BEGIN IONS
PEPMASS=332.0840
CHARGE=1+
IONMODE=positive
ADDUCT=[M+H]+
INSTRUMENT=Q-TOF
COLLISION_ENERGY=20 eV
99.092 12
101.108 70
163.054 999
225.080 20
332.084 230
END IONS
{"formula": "C13H18ClN3O3S", "fragments": "101.108 C5H13N2+", "rdbe": "6", "groups": "amide; sulfonamide; benzene ring; aryl chloride", "smiles": "N1(C)CCCN(CC(=O)Nc2ccc(C)c(Cl)c2)S1(=O)=O", "name": "N-(3-chloro-4-methylphenyl)-2-(6-methyl-1,1-dioxo-1lambda6,2,6-thiadiazinan-2-yl)acetamide"}
